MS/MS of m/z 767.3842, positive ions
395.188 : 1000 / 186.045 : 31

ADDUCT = [2M+Na]+
FORMULA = C17H26F2N4O3
PRECURSOR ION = C34H52F4N8NaO6+
FRAGMENTS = 186.045 C5H7F2N3NaO+
RDBE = 6
GROUPS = urea; pyrazole
SMILES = CCOC1CC(NC(=O)Nc2cc(OC(F)F)n(C)n2)C12CCCCC2
INSTRUMENT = Bruker timsTOF Pro 2
COLLISION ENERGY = 60 eV
CCS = 284.8
